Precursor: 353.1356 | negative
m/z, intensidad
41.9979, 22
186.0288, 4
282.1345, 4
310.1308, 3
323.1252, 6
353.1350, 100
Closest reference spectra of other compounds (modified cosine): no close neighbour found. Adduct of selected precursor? [M-H]-. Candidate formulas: C16H28ClFO3S (-0.8 ppm), C17H18N6O3 (-3.3 ppm), C17H23F5S (-3.4 ppm), C10H23N6O6P (+3.4 ppm), C10H23F4N4O3P (-4.3 ppm); 39 CHNOPSFCl formulas within 5 ppm. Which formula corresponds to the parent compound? C17H18N6O3. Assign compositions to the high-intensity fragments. 323.1252 C16H15N6O2-. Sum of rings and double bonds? 12. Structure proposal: CC1CCCN(c2nc3nonc3nc2Nc2ccc3c(c2)OCO3)C1. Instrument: Orbitrap ID-X. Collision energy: NCE 20.
